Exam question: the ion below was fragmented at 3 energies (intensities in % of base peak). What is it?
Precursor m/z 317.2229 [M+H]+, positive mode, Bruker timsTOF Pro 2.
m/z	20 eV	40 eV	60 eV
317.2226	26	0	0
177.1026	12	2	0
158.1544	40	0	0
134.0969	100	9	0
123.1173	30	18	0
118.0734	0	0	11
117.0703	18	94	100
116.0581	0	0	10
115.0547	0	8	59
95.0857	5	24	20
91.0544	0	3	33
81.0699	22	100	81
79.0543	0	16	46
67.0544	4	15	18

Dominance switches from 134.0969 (C9H12N+) to 117.0703 (C9H9+) across the collision energy range.
MS2 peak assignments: 177.1026 C10H13N2O+; 158.1544 C9H20NO+; 134.0969 C9H12N+; 123.1173 C9H15+; 117.0703 C9H9+; 115.0547 C9H7+; 95.0857 C7H11+; 91.0544 C7H7+
Based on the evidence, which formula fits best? C19H28N2O2
Identify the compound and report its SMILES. CC(CCO)C1(CNC(=O)NC2Cc3ccccc3C2)CCC1
